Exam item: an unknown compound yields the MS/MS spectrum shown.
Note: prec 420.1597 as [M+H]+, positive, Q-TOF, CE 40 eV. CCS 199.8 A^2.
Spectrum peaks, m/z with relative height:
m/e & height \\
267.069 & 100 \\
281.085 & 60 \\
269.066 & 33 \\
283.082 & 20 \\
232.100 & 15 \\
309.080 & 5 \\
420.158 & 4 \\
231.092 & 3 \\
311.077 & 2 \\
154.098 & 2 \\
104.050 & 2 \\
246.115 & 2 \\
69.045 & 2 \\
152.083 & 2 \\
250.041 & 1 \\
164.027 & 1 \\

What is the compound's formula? C23H22ClN5O. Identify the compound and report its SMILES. CC(C(=O)N(C)Cc1cn(-c2ccccc2)nc1-c1ccc(Cl)cc1)n1ccnc1. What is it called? N-{[3-(4-chlorophenyl)-1-phenyl-1H-pyrazol-4-yl]methyl}-2-(1H-imidazol-1-yl)-N-methylpropanamide.
